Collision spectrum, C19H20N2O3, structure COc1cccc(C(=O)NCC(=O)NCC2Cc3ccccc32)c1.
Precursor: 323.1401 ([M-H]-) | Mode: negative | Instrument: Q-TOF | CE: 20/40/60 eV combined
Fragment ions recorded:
83.026:6[C3H3N2O-] 92.029:3[C6H4O-] 103.044:2[C7H5N-] 105.073:29[C8H9-] 107.053:2 116.050:3[C8H6N-] 118.029:6[C7H4NO-] 131.041:8 132.082:73[C9H10N-] 146.023:3 146.061:23[C9H8NO-] 148.040:14[C8H6NO2-] 150.056:6[C8H8NO2-] 172.078:8[C11H10NO-] 175.028:3 190.051:96[C10H8NO3-] 207.077:10[C10H11N2O3-] 207.081:4 305.128:2[C19H17N2O2-] 323.140:100[C19H19N2O3-]
CCS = 182.6
